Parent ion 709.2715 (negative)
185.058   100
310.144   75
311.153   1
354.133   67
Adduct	[2M-H]-
Formula	C18H20F3NO3
Smiles	CC1CC(C(=O)O)CN(C(=O)C2(c3cccc(C(F)(F)F)c3)CC2)C1
Name	5-methyl-1-{1-[3-(trifluoromethyl)phenyl]cyclopropanecarbonyl}piperidine-3-carboxylic acid
Instrument	Bruker timsTOF Pro 2
Collision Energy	60 eV
Ccs	257.1
